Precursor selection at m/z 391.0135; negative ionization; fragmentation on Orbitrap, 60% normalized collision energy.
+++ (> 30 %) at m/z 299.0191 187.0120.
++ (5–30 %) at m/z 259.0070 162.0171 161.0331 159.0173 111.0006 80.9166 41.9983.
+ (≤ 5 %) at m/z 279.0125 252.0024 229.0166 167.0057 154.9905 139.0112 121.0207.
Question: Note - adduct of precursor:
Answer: [M-H]-
Question: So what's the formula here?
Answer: C15H12ClF3N2O3S
Question: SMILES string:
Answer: O=C(NCCS(=O)(=O)c1ccc(C(F)(F)F)cn1)c1ccc(Cl)cc1
